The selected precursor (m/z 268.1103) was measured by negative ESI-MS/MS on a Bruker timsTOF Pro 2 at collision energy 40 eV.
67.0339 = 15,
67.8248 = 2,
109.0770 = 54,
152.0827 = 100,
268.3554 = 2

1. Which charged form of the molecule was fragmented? [M-H]-
2. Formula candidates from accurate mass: C12H16FN3O3 (0.0 ppm), C10H18F3N3S (+0.8 ppm), C13H20NO3P (-1.9 ppm), C12H19ClF3N (+6.6 ppm); 18 CHNOPSFCl formulas within 10 ppm
3. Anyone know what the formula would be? C12H16FN3O3
4. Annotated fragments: 152.0827 C7H10N3O-, 109.0770 C6H9N2-
5. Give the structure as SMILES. OC(=O)C1(F)CCN(C(=O)c2cnn(CCC)c2)C1
